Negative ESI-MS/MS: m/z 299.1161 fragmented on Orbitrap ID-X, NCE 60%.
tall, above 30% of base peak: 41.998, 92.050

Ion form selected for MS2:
[M+Cl]-
Identify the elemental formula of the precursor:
C14H20ClN2O3-
What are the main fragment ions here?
92.050 C6H6N-; 41.998 CNO-
Product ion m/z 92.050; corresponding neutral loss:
C8H14ClNO3
Formula:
C14H20N2O3
What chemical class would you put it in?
Benzenoids / Benzene and substituted derivatives
Substructures:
amide; benzene ring
Molecule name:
Vorinostat
Connectivity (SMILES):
O=C(CCCCCCC(=O)Nc1ccccc1)NO
List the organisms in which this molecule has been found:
Humicola fuscoatra
